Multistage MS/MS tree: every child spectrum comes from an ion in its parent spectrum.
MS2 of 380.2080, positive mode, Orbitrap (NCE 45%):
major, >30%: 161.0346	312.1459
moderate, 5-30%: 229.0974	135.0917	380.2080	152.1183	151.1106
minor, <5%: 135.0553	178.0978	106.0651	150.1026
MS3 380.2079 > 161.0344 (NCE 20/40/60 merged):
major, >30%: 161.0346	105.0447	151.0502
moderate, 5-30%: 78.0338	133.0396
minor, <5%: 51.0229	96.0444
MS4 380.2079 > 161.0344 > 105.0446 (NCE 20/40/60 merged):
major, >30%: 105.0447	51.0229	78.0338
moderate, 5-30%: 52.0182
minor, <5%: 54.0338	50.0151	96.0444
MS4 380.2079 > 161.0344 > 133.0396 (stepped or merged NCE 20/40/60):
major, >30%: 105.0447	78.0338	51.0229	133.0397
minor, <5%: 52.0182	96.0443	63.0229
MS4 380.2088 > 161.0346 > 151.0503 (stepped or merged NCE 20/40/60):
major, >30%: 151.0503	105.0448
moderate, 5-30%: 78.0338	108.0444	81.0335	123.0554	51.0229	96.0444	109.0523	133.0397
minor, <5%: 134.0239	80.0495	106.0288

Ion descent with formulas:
C21H26N5O2+ -(C13H21N3)-> C8H5N2O2+ -(C2O2)-> C6H5N2+
C21H26N5O2+ -(C13H21N3)-> C8H5N2O2+ -(CO)-> C7H5N2O+
1. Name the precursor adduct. [M+H]+
2. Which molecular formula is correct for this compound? C21H25N5O2
3. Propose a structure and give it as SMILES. CN(C)c1cc(CNC(=O)c2ccc3c(c2)[nH]c(=O)n3C2CCCC2)ccn1
